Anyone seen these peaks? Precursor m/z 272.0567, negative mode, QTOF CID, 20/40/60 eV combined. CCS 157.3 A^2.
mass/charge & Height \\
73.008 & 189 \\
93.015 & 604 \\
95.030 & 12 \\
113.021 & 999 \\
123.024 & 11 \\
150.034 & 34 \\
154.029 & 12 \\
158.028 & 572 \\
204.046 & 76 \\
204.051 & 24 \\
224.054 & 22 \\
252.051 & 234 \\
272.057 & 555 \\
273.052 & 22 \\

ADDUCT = [M-H]-
FORMULA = C12H13F2NO2S
SMILES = O=C(NCC1(O)CCSC1)c1cccc(F)c1F
